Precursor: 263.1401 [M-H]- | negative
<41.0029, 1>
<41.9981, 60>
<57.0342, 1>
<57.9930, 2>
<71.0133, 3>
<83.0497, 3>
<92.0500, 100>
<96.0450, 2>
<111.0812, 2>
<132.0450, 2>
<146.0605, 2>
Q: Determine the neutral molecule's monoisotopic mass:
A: 264.1474
Q: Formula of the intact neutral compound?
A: C14H20N2O3
Q: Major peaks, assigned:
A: 92.0500 C6H6N-; 71.0133 C3H3O2-; 41.9981 CNO-
Q: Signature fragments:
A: 41.9981 = cyanate
Q: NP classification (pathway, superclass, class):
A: Amino acids and Peptides; Small peptides; Dipeptides
Q: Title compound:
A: Vorinostat
Q: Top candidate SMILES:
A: O=C(CCCCCCC(=O)Nc1ccccc1)NO
Q: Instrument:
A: Orbitrap ID-X
Q: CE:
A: NCE 60
